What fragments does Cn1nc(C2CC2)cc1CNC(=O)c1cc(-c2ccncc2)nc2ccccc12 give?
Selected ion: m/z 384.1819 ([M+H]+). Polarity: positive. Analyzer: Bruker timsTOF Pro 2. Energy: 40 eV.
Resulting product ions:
	384.183 / 317
	262.097 / 235
	250.098 / 222
	233.072 / 101
	232.088 / 32
	206.085 / 276
	205.077 / 149
	135.092 / 1000
	123.092 / 72
	108.082 / 29
	95.062 / 22
	94.066 / 164
CCS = 197.2
